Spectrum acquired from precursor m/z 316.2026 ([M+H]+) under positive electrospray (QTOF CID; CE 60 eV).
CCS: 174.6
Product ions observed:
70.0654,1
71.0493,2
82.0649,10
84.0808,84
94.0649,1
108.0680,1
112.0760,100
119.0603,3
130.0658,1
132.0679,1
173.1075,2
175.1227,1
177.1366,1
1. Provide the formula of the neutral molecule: C18H25N3O2
2. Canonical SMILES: CN1C(=O)CCCC1C(=O)Nc1ccccc1N1CCCCC1
3. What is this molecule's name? 1-methyl-6-oxo-N-[2-(piperidin-1-yl)phenyl]piperidine-2-carboxamide
